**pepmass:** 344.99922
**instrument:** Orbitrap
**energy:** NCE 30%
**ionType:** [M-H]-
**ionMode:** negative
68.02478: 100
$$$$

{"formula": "C14H11BrN4O2", "fragments": "68.02478 C2H2N3-", "groups": "amide, benzene ring, furan, aryl bromide", "smiles": "O=C(Nc1ccc(Cn2cncn2)cc1)c1ccc(Br)o1"}
